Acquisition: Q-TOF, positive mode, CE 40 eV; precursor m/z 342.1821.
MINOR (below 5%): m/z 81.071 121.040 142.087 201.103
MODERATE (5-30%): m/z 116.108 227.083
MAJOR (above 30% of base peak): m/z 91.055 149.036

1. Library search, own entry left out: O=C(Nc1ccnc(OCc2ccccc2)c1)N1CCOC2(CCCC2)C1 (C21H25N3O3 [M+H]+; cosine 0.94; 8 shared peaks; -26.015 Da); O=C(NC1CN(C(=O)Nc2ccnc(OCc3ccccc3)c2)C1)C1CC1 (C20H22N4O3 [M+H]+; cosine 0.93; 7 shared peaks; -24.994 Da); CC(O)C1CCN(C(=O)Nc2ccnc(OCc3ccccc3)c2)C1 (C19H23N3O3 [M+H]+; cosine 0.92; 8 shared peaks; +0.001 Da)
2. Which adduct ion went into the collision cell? [M+H]+
3. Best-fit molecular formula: C19H23N3O3
4. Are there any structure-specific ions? 91.055 = benzyl/tropylium
5. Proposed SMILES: CC1CN(C(=O)Nc2ccnc(OCc3ccccc3)c2)CC1CO
